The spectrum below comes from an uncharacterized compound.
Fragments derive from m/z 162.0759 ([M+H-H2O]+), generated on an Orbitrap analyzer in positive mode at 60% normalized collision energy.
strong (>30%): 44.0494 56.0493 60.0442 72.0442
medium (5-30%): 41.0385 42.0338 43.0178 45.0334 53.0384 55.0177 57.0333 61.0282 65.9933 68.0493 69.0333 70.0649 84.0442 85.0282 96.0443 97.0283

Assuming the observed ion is [M+H-H2O]+, M is 162.0759 + 17.0033 = 179.0792 Da.
Within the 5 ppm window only C6H13NO5 is returned (error -1.0 ppm, RDBE 1).
Breaking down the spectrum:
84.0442 C4H6NO+, loss of C2H6O3
72.0442 C3H6NO+, loss of C3H6O3
69.0333 C4H5O+, loss of C2H7NO3
60.0442 C2H6NO+, loss of C4H6O3
56.0493 C3H6N+, loss of C3H6O4
44.0494 C2H6N+, loss of C4H6O4
43.0178 C2H3O+, loss of C4H9NO3
42.0338 C2H4N+, loss of C4H8O4
41.0385 C3H5+, loss of C3H7NO4
Which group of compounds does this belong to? Organic oxygen compounds > Organooxygen compounds > Carbohydrates and carbohydrate conjugates
Where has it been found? Escherichia coli
The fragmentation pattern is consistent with NC(C=O)C(O)C(O)C(O)CO, formula C6H13NO5.
